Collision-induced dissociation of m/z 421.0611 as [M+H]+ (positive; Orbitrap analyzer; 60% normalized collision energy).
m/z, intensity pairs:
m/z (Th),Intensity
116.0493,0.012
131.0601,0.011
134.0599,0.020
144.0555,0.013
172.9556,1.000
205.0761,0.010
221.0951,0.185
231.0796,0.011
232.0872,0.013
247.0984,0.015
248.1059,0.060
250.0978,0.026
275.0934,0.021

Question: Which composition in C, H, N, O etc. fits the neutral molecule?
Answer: C22H14Cl2N4O
Question: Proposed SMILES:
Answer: O=C(Nc1ccc2[nH]nc(-c3ccc4[nH]ccc4c3)c2c1)c1c(Cl)cccc1Cl
Question: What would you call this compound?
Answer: MD2-TLR4-IN-1
